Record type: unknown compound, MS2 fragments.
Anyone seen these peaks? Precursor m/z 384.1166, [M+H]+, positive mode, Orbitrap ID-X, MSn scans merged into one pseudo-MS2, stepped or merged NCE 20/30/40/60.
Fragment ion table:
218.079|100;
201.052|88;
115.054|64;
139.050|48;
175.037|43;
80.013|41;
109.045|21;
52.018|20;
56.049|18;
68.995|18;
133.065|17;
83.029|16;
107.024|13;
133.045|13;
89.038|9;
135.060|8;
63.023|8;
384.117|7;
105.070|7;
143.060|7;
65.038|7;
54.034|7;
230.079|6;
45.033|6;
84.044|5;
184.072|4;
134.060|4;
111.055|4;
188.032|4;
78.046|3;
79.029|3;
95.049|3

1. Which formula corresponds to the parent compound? C17H16F3N3O4
2. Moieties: ester, amide, methoxy, benzene ring, pyrazole, trifluoromethyl
3. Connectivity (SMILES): COC(=O)c1cnn(CC(=O)NC2(c3ccc(OC(F)(F)F)cc3)CC2)c1
